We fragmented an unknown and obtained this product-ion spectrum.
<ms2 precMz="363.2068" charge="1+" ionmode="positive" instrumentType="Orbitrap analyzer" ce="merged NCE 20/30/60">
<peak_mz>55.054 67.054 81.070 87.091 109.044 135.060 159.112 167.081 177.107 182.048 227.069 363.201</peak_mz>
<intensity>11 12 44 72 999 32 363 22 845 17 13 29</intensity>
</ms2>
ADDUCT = [M+H]+
FORMULA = C20H27FN2O3
SMILES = CC(O)C(=O)N1CCN(C(=O)C2(c3ccc(F)cc3)CCCCC2)CC1
